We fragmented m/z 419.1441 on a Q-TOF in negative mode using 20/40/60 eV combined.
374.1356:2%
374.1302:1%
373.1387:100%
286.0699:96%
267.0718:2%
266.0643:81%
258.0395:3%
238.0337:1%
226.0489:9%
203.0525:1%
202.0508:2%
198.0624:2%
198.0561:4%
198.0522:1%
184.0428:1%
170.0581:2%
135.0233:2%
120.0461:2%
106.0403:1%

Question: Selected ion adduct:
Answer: [M+HCOO]-
Question: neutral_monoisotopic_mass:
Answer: 374.1453
Question: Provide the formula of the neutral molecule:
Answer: C17H21F3N2O4
Question: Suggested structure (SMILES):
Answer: O=C(CCC(=O)N1CCOCC1)NCc1cccc(OCC(F)(F)F)c1
